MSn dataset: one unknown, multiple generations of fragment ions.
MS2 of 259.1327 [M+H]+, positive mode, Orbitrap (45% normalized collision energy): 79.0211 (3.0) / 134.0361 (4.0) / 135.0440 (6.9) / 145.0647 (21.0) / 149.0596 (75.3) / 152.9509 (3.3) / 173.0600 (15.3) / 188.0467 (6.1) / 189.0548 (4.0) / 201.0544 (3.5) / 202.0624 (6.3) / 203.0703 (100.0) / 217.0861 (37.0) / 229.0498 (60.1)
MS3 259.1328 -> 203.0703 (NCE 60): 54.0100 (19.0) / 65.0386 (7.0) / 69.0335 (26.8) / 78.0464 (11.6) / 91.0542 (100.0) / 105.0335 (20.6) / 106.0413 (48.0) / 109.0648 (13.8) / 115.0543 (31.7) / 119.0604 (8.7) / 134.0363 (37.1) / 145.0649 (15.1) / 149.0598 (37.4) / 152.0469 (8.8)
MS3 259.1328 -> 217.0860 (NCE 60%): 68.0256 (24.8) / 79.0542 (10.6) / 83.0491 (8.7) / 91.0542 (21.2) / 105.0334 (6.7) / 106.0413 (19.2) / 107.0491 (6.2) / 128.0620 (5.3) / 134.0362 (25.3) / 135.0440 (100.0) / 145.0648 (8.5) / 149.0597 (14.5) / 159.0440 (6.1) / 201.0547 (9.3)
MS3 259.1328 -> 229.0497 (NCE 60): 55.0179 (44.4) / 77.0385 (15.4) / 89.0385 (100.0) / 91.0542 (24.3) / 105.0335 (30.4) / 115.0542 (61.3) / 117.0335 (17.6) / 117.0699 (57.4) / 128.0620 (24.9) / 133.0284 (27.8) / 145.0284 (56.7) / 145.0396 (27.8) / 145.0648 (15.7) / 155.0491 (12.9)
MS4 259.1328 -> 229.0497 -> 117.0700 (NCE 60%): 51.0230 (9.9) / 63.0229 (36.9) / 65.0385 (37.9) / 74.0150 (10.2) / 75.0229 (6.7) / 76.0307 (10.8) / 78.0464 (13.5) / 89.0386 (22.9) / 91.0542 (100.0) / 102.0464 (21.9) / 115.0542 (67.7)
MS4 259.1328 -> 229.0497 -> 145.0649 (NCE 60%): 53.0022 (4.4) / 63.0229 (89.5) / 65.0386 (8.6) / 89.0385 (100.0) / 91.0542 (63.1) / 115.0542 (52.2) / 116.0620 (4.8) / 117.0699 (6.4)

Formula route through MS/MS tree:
C16H19O3+ -(C4H8)-> C12H11O3+
C16H19O3+ -(C3H6)-> C13H13O3+
Formula:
C16H18O3
Annotation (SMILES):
C=CC(C)(C)c1c(OC)oc2cccc(C)c2c1=O
